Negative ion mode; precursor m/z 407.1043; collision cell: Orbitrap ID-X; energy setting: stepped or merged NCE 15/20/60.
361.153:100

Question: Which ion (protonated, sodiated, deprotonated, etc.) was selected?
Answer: [M+Cl]-
Question: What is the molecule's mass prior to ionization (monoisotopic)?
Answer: 372.1353
Question: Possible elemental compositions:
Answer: C19H21ClN4O2 (-1.1 ppm), C15H30FO3PS2 (-2.4 ppm), C18H25ClO6 (+2.5 ppm), C12H21ClN10S (-2.9 ppm), C20H16N6O2 (+3.8 ppm); 53 CHNOPSFCl formulas within 5 ppm
Question: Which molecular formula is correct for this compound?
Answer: C19H21ClN4O2
